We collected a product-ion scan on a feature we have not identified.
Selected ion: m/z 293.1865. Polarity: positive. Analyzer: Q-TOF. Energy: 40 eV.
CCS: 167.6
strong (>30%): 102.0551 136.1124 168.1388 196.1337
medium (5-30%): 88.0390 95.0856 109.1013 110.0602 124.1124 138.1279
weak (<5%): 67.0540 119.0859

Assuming [M+H]+, what neutral mass results? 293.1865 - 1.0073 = 292.1792 Da.
Formula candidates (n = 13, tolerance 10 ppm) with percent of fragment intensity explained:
C9H24N8OS -0.5 ppm, 65%
C16H24N2O3 +1.8 ppm, 100%
C10H25N6O2P +5.3 ppm, 99%
C9H21FN8O2 +7.1 ppm, 81%
The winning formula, C16H24N2O3, shows a +1.8 ppm deviation and RDBE 6.
Subformula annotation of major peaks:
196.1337 C11H18NO2+, loss of C5H7NO
168.1388 C10H18NO+, loss of C6H7NO2
138.1279 C9H16N+, loss of C7H9NO3
136.1124 C9H14N+, loss of C7H11NO3
110.0602 C6H8NO+, loss of C10H17NO2
109.1013 C8H13+, loss of C8H12N2O3
102.0551 C4H8NO2+, loss of C12H17NO
95.0856 C7H11+, loss of C9H14N2O3
88.0390 C3H6NO2+, loss of C13H19NO
The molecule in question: methyl 1-[(5-ethyl-1,3-oxazol-2-yl)methyl]-octahydro-1H-indole-2-carboxylate (C16H24N2O3), SMILES CCc1cnc(CN2C(C(=O)OC)CC3CCCCC32)o1.
Stereochemical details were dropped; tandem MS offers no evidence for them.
